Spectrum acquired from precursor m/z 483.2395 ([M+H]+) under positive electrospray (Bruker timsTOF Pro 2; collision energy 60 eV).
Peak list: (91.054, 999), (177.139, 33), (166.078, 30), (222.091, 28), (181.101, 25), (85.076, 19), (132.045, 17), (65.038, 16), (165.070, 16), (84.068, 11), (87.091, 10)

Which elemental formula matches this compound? C29H30N4O3. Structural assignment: O=C(NCC(=O)N1CCN(Cc2ccccc2)CC1)C1c2ccccc2C(=O)N1Cc1ccccc1.
